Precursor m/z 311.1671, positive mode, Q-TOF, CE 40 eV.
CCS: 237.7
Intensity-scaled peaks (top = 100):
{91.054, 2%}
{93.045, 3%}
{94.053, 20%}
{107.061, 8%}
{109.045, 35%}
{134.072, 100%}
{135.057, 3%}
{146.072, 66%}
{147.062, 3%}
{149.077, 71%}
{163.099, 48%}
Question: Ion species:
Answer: [M+H]+
Question: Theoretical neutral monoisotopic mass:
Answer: 310.1594
Question: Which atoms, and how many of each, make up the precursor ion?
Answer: C18H20FN4+
Question: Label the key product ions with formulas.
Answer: 149.077 C10H10F+, 146.072 C8H8N3+, 134.072 C7H8N3+
Question: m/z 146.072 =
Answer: C8H8N3+
Question: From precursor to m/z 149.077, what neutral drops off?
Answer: C8H10N4
Question: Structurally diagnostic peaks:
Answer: 109.045 = fluorobenzyl; 91.054 = benzyl/tropylium
Question: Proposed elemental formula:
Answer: C18H19FN4
Question: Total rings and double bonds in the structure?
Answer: 11
Question: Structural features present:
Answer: secondary amine, benzene ring, pyridine, aryl fluoride
Question: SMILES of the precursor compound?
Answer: Fc1ccc2c(c1)C(NCCc1nnc3ccccn13)CCC2
